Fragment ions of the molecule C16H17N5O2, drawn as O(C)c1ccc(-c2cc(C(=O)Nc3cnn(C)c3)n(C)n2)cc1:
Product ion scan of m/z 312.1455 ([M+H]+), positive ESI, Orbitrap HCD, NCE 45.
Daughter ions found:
major: m/z 189.1022 [C11H13N2O+] 174.0788 [C10H10N2O+]
moderate: m/z 312.1459 [C16H18N5O2+] 215.0816 [C12H11N2O2+] 187.0865 [C11H11N2O+] 148.0756 146.0838 [C9H10N2+] 146.0599 124.0504 [C5H6N3O+] 121.0646 96.0554 [C4H6N3+]
minor: m/z 162.0913 149.1071 147.0677 133.0522 42.0338
